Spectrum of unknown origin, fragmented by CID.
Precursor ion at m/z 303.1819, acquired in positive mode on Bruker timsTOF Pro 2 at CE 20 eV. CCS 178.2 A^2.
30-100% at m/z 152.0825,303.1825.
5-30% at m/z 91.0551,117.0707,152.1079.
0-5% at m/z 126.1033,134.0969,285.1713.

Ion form [M+H]+; neutral M computed as 303.1819 - 1.0073 = 302.1746.
Within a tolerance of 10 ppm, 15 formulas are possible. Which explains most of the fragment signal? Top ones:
C9H22N10S -1.1 ppm, 98%
C16H22N4O2 +1.2 ppm, 100%
C9H19FN10O +6.3 ppm, 100%
C14H21F3N4 +9.2 ppm, 98%
Tie-break: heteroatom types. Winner C16H22N4O2 (+1.2 ppm, RDBE 8); runner-up C9H19FN10O needs more element kinds.
What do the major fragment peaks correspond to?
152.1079 C9H14NO+, loss of C7H9N3O
152.0825 C7H10N3O+, loss of C9H13NO
117.0707 C9H9+, loss of C7H14N4O2
91.0551 C7H7+, loss of C9H16N4O2; benzyl/tropylium
Observed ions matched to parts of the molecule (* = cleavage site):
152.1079 *NC(CO)Cc1ccccc1
152.0825 *C(=O)Nc1cn(C)nc1CC
117.0707 *CC(*)Cc1ccccc1
91.0551 *Cc1ccccc1
Formula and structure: C16H22N4O2; CCc1nn(C)cc1NC(=O)NC(CO)Cc1ccccc1
